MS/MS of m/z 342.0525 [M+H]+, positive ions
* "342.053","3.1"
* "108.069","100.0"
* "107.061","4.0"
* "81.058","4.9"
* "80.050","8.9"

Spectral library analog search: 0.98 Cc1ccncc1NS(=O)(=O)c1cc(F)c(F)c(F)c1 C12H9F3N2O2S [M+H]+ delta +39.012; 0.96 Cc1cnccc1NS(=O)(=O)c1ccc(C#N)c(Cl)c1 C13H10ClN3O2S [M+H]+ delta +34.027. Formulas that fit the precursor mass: C14H10F3N3O2S (+1.9 ppm), C12H14ClF2NO6 (-7.5 ppm), C11H12Cl2F3N5 (+8.9 ppm); 106 CHNOPSFCl formulas within 10 ppm. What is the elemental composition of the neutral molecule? C14H10F3N3O2S. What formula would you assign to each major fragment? 108.069 C6H8N2+, 107.061 C6H7N2+, 80.050 C5H6N+. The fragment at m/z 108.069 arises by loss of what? C8H3F3NO2S. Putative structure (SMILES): Cc1cnccc1NS(=O)(=O)c1ccc(C#N)c(C(F)(F)F)c1. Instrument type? Bruker timsTOF Pro 2. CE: 40 eV. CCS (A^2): 179.2.
